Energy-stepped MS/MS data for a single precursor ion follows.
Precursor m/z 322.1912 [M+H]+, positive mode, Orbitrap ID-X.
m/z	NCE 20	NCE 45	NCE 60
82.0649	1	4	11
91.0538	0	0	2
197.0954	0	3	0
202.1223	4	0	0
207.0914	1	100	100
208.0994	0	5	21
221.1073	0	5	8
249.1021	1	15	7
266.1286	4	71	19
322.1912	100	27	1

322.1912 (C20H24N3O+) rules the low-energy spectrum, and 207.0914 (C14H11N2+) rules the high-energy one.
- What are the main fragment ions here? 266.1286 C16H16N3O+; 249.1021 C16H13N2O+; 208.0994 C14H12N2+; 207.0914 C14H11N2+; 82.0649 C5H8N+
- What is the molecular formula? C20H23N3O
- Best-matching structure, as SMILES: CC(C)(C)NC(=O)CCc1ccc2nc(-c3ccccc3)[nH]c2c1
